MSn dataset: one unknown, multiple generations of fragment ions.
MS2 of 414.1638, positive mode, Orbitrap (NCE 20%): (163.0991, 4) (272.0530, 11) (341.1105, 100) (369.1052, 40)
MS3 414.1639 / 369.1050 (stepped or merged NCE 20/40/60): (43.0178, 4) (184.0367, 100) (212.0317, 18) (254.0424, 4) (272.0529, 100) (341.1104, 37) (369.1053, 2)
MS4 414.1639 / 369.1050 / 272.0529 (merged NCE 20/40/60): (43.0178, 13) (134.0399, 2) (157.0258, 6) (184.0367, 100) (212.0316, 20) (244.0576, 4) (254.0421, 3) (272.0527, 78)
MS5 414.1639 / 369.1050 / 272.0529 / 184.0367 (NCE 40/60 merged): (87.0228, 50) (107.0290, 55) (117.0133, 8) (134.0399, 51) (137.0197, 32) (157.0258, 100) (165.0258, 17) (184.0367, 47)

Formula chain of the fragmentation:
C19H23F3N3O4+, minus C2H7N gives C17H16F3N2O4+
adduct: [M+H]+
formula: C19H22F3N3O4
smiles: COCCN(CC(=O)N(C)C)C(=O)c1nc(-c2cccc(C(F)(F)F)c2)oc1C
